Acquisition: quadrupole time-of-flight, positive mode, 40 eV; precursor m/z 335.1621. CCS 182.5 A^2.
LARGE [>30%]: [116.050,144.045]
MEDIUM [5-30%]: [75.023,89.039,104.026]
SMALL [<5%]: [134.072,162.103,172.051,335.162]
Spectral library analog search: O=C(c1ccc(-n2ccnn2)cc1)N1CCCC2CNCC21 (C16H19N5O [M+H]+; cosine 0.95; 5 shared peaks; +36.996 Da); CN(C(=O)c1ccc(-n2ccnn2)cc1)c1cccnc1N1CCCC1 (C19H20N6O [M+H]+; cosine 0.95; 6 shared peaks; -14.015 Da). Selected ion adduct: [M+H]+. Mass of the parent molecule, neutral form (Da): 334.1542. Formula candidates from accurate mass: C18H18N6O (+1.8 ppm), C14H26N2O5S (-4.2 ppm), C13H24FN4O3P (-6.5 ppm); 50 CHNOPSFCl formulas within 10 ppm. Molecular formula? C18H18N6O. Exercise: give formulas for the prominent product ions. 162.103 C9H12N3+, 144.045 C9H6NO+, 116.050 C8H6N+, 104.026 C5H2N3+, 89.039 C7H5+, 75.023 C6H3+. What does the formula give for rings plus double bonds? 13. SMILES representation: c1cn(-c2ccc(C(=O)N3CCCCC3c3ncccn3)cc2)nn1. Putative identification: 2-{1-[4-(1H-1,2,3-triazol-1-yl)benzoyl]piperidin-2-yl}pyrimidine.
